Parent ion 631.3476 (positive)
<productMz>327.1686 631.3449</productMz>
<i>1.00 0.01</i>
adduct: [2M+Na]+
formula: C17H24N2O3
fragments: 327.1686 C17H24N2NaO3+
instrument: Bruker timsTOF Pro 2
collision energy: 20 eV
ccs: 253.8
